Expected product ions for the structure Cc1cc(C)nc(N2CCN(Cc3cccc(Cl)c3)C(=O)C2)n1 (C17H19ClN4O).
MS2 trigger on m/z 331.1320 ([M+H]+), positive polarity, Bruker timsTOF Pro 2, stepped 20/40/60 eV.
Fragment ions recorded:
331.1325: 100 C17H20ClN4O+
164.1191: 96 C9H14N3+
125.0161: 74 C7H6Cl+
150.1034: 44 C8H12N3+
303.1376: 40 C16H20ClN4+
136.0879: 16
162.1035: 13
107.0613: 7
148.0875: 7 C8H10N3+
168.0583: 7 C9H11ClN+
123.0908: 7
205.1094: 6
Ion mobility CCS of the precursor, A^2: 171.8
